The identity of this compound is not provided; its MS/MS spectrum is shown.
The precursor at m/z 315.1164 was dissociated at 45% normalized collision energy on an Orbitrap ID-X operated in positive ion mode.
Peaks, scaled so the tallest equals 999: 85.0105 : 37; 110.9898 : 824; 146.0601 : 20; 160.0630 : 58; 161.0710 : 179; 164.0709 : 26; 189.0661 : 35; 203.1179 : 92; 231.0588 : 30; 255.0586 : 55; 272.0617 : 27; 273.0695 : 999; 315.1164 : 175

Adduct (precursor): [M+H]+
neutral_monoisotopic_mass: 314.1089
Exercise: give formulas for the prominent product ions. 273.0695 C14H13N2O2S+, 161.0710 C9H9N2O+, 110.9898 C5H3OS+
Deduce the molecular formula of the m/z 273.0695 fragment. C14H13N2O2S+
Which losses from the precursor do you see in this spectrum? C3H6 (propene) to 273.0695
Molecular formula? C17H18N2O2S
Can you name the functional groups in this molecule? amide, lactam, benzene ring, thiophene
What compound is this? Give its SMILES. N1(CCC)C(=O)CCc2cc(NC(=O)c3cccs3)ccc21
